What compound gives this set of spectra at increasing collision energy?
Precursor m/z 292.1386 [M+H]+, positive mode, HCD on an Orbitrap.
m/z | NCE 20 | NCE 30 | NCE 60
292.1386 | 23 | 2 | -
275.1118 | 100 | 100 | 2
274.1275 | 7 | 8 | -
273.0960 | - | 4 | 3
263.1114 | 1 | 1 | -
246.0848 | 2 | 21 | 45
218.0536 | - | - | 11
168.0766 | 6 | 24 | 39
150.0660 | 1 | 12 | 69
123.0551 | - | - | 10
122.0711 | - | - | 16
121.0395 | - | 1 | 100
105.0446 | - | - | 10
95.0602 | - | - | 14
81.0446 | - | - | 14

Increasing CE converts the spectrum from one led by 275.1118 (C11H14F3N4O+) to one led by 121.0395 (C6H5N2O+).
FORMULA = C11H16F3N5O
SMILES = NCCC(NC(=O)c1n[nH]c2c1CNCC2)C(F)(F)F
